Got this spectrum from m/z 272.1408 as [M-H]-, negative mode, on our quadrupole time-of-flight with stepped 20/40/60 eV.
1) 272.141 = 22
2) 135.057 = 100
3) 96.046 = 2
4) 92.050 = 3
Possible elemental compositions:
C7H21ClFN7O (+0.2 ppm), C8H19N9S (-1.2 ppm), C15H19N3O2 (+1.3 ppm), C8H16FN9O (+6.9 ppm), C9H21F2N3O4 (-7.1 ppm); 12 CHNOPSFCl formulas within 10 ppm
Elemental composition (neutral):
C15H19N3O2
Fragment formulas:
135.057 C7H7N2O-, 92.050 C6H6N-
Annotation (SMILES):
CCC(NC(=O)c1cncc(C)c1)c1c(C)noc1C
Structure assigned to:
N-[1-(3,5-dimethyl-1,2-oxazol-4-yl)propyl]-5-methylpyridine-3-carboxamide
